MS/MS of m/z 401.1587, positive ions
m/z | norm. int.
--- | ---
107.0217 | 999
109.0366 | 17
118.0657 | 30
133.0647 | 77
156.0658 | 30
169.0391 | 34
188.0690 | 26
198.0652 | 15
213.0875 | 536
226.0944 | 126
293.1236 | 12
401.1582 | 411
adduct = [M+Na]+
formula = C21H22N4O3
precursor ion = C21H22N4NaO3+
smiles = COc1ccc(-c2cnc(CNc3ccccc3CN3CCNC3=O)o2)cc1
instrument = Bruker timsTOF Pro 2
collision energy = 40 eV
ccs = 201.3
